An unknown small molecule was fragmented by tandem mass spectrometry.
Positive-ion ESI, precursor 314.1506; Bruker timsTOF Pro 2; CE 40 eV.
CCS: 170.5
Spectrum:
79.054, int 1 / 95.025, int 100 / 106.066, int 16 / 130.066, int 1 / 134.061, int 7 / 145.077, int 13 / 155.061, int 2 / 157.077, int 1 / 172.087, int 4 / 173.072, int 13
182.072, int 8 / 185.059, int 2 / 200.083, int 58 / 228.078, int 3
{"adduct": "[M+H]+", "formula": "C17H19N3O3", "smiles": "O=C(O)Cc1cccc(NC(=O)c2ccnn2CC2CCC2)c1"}
